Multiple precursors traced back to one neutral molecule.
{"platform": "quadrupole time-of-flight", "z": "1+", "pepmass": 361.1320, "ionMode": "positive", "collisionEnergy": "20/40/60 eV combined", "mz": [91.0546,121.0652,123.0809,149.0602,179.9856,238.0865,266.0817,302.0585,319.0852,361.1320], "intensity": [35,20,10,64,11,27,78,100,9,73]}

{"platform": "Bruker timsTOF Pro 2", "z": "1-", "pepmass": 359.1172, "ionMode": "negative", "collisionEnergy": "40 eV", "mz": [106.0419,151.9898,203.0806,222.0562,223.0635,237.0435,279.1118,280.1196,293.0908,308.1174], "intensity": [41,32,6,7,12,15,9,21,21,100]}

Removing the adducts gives 360.1247 from 361.1320 as [M+H]+, 360.1245 from 359.1172 as [M-H]-.
1. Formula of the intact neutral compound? C19H21ClN2O3
2. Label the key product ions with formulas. from the [M-H]- precursor, 308.1174 C18H16N2O3-; 293.0908 C17H13N2O3-; 280.1196 C17H16N2O2-; 237.0435 C11H10ClN2O2-; 151.9898 C7H3ClNO-
3. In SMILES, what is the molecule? c1cc(C(=O)NC(C)C)cc(NC(=O)c2ccc(C)c(OC)c2)c1Cl
